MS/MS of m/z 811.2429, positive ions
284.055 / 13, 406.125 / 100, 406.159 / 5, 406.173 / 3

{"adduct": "[2M+H]+", "formula": "C19H23N3O3S2", "instrument": "Bruker timsTOF Pro 2", "collision_energy": "40 eV", "ccs": "289.6"}
